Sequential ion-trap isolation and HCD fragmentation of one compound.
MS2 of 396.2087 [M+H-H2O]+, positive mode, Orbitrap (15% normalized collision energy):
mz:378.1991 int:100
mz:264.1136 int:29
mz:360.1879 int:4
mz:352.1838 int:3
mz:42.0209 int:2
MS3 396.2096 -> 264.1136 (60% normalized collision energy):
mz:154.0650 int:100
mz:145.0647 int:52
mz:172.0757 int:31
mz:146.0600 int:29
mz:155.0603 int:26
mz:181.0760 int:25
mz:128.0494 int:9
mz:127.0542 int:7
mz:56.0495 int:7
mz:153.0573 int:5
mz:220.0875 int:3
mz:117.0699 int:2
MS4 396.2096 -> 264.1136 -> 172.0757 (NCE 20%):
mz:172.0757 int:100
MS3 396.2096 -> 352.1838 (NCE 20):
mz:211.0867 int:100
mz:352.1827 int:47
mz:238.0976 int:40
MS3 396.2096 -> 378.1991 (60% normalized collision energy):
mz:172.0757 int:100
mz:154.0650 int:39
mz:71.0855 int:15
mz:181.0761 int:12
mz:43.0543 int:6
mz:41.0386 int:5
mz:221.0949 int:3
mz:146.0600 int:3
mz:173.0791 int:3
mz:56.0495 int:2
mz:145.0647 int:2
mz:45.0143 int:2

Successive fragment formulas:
C21H27BN3O4+ -(C5H13BO3)-> C16H14N3O+
C21H27BN3O4+ -(C2H4O)-> C19H23BN3O3+
C21H27BN3O4+ -(H2O)-> C21H25BN3O3+
FORMULA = C21H28BN3O5
NAME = Delanzomib
SMILES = CC(C)CC(NC(=O)C(NC(=O)c1cccc(-c2ccccc2)n1)C(C)O)B(O)O
